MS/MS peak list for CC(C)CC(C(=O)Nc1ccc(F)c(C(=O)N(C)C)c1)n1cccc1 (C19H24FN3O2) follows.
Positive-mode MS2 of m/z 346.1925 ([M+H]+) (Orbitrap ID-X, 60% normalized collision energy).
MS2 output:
strong (>30%): 80.0490 [C5H6N+] 94.0647 [C6H8N+]
medium (5-30%): 136.1117 [C9H14N+] 245.0720 [C13H10FN2O2+]
weak (<5%): 43.0540 [C3H7+] 68.0492 [C4H6N+] 138.0345 [C7H5FNO+] 218.0961
